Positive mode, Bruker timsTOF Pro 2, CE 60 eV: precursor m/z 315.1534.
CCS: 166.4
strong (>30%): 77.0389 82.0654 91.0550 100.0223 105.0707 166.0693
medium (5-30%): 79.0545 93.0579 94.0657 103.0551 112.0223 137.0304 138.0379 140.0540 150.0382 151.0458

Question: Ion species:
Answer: [M+H]+
Question: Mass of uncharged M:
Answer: 314.1453
Question: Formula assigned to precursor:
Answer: C18H23N2OS+
Question: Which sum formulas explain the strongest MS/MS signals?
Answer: 166.0693 C9H12NS+; 105.0707 C8H9+; 91.0550 C7H7+
Question: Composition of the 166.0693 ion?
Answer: C9H12NS+
Question: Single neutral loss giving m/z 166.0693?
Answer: C9H11NO
Question: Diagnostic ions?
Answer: 91.0550 = benzyl/tropylium, 77.0389 = phenyl
Question: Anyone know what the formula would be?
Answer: C18H22N2OS
Question: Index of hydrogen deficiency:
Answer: 9
Question: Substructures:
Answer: amide; benzene ring; piperidine; thiazole
Question: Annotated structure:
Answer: Cc1csc(C2CCN(C(=O)CCc3ccccc3)CC2)n1
